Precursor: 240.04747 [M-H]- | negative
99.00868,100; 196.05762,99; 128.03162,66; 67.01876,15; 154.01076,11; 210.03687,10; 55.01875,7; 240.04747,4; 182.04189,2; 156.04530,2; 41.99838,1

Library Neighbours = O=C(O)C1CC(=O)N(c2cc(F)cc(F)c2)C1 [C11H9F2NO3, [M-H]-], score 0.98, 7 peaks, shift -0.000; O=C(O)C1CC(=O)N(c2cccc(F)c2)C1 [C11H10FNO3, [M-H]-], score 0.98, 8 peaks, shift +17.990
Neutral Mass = 241.0550
Candidate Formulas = C9H11F4NS (-0.4 ppm), C11H9F2NO3 (-1.3 ppm), C5H10F2N5O2P (+3.0 ppm), C8H16ClNO3S (+3.3 ppm); 10 CHNOPSFCl formulas within 5 ppm
Formula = C11H9F2NO3
Groups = carboxylic acid, lactam, benzene ring, aryl fluoride
Smiles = O=C(O)C1CC(=O)N(c2ccc(F)c(F)c2)C1
Instrument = Orbitrap ID-X
Collision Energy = NCE 30%
